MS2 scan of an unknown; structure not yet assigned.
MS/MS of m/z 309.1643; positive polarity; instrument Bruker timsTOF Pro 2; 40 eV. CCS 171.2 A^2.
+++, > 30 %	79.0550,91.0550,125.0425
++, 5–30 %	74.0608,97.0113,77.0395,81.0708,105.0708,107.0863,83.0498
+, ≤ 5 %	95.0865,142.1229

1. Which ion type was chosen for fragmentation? [M+H]+
2. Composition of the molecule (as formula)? C16H24N2O2S
3. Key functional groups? urea; thiophene
4. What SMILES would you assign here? CC(CNC(=O)NC1CCOC(C2CC2)C1)c1ccsc1
